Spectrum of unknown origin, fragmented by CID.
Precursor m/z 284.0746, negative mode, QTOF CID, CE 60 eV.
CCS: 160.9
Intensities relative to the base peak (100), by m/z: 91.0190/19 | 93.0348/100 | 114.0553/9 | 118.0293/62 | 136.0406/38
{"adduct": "[M-H]-", "neutral_mass": "285.0813", "precursor_ion": "C13H12F2NO4-", "fragments": "136.0406 C7H6NO2-, 118.0293 C7H4NO-, 114.0553 C5H8NO2-, 93.0348 C6H5O-, 91.0190 C6H3O-", "formula": "C13H13F2NO4", "rdbe": "7", "groups": "carboxylic acid; amide; benzene ring", "name": "1-({[2-(difluoromethoxy)phenyl]formamido}methyl)cyclopropane-1-carboxylic acid", "smiles": "O=C(NCC1(C(=O)O)CC1)c1ccccc1OC(F)F"}
